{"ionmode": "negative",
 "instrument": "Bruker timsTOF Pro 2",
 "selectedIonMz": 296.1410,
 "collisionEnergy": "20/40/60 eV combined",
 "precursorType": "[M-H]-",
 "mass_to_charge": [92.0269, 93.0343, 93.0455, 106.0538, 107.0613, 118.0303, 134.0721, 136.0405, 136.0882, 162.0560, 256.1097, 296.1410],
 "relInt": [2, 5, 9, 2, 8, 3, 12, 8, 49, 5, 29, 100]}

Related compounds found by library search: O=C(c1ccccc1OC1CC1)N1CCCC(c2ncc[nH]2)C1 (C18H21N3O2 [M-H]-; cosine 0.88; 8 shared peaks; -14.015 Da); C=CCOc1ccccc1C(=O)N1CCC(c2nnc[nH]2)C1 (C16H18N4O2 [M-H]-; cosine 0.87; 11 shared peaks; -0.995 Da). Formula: C17H19N3O2. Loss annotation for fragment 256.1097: C3H4. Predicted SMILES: c1cccc(C(=O)N2CCC(c3ncc[nH]3)C2)c1OCC=C.
